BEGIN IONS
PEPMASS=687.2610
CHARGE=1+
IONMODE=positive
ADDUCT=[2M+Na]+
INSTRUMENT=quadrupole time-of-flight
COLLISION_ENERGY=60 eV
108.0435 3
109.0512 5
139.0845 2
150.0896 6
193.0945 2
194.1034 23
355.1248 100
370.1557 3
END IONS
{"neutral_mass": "332.1348", "formula": "C15H19F3N2O3", "precursor_ion": "C30H38F6N4NaO6+", "groups": "amide; benzene ring; trifluoromethyl", "smiles": "c1(OC(C)C(=O)NCC(C)(C)C(N)=O)ccccc1C(F)(F)F"}
